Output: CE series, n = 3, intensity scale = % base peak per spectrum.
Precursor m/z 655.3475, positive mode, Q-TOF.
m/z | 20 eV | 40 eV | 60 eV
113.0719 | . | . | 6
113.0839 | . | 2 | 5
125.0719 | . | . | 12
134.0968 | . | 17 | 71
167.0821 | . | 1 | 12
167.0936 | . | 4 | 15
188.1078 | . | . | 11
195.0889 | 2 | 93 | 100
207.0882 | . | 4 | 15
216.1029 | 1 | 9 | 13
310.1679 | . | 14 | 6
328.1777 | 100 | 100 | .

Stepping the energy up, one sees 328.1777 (C17H22N5O2+) lose its lead to 195.0889 (C8H11N4O2+).
{"adduct": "[2M+H]+", "fragments": "328.1777 C17H22N5O2+; 310.1679 C17H20N5O+; 216.1029 C13H14NO2+; 207.0882 C9H11N4O2+; 195.0889 C8H11N4O2+; 188.1078 C12H14NO+; 167.0936 C7H11N4O+; 134.0968 C9H12N+", "formula": "C17H21N5O2", "smiles": "c1(NC(=O)C2CC(=O)N(c3cccc(C)c3C)C2)nnn(C)c1C", "name": "N-(1,5-dimethyl-1H-1,2,3-triazol-4-yl)-1-(2,3-dimethylphenyl)-5-oxopyrrolidine-3-carboxamide"}
